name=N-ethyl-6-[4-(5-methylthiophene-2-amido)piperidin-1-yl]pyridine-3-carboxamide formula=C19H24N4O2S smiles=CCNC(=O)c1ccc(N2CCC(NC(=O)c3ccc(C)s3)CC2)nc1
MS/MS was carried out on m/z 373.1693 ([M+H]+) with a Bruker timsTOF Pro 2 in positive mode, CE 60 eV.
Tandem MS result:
125.0060:100[C6H5OS+] 178.0981:20[C9H12N3O+] 97.0112:11[C5H5S+] 133.0403:7[C7H5N2O+] 135.0559:6[C7H7N2O+] 204.1141:5[C11H14N3O+] 78.0345:4[C5H4N+] 149.0711:4[C8H9N2O+] 107.0606:3[C6H7N2+] 150.0687:3 121.0402:3[C6H5N2O+] 106.0296:3[C6H4NO+]
